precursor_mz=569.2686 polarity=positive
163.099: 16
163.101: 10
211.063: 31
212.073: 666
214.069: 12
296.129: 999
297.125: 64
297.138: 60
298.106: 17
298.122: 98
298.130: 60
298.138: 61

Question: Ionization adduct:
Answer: [2M+Na]+
Question: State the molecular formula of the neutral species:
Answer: C13H23NO3S
Question: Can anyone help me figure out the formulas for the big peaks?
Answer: 296.129 C13H23NNaO3S+; 212.073 C10H14NO2S+
Question: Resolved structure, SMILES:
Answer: CC1OCCC1S(=O)CC(=O)NC1CCCCC1
Question: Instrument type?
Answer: Bruker timsTOF Pro 2
Question: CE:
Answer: 40 eV
Question: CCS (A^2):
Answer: 245.3
